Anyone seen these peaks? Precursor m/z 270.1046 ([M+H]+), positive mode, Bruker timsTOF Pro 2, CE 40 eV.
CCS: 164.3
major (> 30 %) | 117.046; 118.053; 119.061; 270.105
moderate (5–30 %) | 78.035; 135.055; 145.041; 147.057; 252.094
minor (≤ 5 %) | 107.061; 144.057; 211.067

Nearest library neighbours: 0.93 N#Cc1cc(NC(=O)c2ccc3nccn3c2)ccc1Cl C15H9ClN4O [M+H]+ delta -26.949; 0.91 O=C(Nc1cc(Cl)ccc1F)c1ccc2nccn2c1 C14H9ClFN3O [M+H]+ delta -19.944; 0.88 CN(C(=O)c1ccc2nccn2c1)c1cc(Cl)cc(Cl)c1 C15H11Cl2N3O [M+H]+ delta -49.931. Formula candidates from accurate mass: C13H17FNO2P (-2.9 ppm), C15H12FN3O (+3.3 ppm), C9H14F3N3O3 (-5.2 ppm), C10H12F5N3 (+8.1 ppm); 21 CHNOPSFCl formulas within 10 ppm. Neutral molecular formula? C15H12FN3O. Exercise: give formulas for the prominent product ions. 252.094 C15H11FN3+; 145.041 C8H5N2O+; 119.061 C7H7N2+. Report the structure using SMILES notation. Cc1cc(F)ccc1NC(=O)c1ccc2nccn2c1.
